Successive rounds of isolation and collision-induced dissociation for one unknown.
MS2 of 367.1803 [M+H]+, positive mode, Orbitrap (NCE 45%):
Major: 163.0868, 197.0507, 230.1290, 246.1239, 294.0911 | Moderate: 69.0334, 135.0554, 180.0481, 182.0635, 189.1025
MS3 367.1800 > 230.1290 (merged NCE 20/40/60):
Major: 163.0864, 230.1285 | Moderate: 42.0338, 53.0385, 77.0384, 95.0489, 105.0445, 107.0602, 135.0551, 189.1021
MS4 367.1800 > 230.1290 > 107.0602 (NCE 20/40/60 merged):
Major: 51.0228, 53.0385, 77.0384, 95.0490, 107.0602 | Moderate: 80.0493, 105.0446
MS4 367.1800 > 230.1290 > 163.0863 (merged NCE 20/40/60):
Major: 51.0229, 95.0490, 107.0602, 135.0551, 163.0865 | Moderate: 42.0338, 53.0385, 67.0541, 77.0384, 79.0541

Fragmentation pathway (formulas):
C17H27N4O3S+ -(C4H11NO2S)-> C13H16N3O+
formula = C17H26N4O3S
smiles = o1nc(C2CC2)nc1-c1c(S(=O)(=O)NCC(C)C)c(C)n(CC)c1C
name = 4-(3-CYCLOPROPYL-1,2,4-OXADIAZOL-5-YL)-1-ETHYL-2,5-DIMETHYL-N-(2-METHYLPROPYL)-1H-PYRROLE-3-SULFONAMIDE
